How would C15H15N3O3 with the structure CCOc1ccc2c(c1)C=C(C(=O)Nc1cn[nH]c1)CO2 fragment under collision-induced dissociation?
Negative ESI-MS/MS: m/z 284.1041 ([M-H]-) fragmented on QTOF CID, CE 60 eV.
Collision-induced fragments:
Ion m/z | rel. int. | ion
145.0299 | 100 | C9H5O2-
117.0346 | 21 | C8H5O-
108.0208 | 13 | C4H2N3O-
116.0258 | 10 | C6H2N3-
173.0252 | 4 | C10H5O3-
183.0548 | 3 | 
144.0218 | 2 | C7H2N3O-
92.0260 | 2 | C4H2N3-
147.0447 | 2 | C9H7O2-
Ion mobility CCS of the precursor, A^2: 173.2
